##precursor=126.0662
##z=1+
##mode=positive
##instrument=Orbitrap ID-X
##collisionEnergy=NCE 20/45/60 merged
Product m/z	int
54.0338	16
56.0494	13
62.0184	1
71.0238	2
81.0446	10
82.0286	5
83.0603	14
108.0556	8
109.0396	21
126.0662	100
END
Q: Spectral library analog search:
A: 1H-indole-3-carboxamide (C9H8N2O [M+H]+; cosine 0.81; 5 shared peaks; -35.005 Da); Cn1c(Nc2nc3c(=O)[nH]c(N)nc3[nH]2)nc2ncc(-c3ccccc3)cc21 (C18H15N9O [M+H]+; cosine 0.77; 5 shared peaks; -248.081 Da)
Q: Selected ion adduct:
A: [M+H]+
Q: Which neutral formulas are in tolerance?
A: C5H7N3O (+0.1 ppm)
Q: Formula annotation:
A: C5H7N3O
Q: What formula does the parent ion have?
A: C5H8N3O+
Q: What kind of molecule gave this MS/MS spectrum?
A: Pyrimidines and pyrimidine derivatives
Q: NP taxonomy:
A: Alkaloids / Pseudoalkaloids
Q: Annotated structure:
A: Cc1cnc(=O)[nH]c1N
Q: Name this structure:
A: 5-Methylcytosine
